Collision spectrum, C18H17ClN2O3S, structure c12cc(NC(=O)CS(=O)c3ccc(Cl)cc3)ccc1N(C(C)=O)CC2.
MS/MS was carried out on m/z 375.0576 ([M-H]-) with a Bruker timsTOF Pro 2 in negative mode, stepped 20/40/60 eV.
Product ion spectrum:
111.001 = 13 | 154.973 = 24 | 171.057 = 13 | 172.064 = 14 | 172.984 = 95 | 215.083 = 41 | 222.060 = 5 | 242.063 = 3 | 263.052 = 3 | 285.080 = 100 | 331.068 = 3 | 375.057 = 64
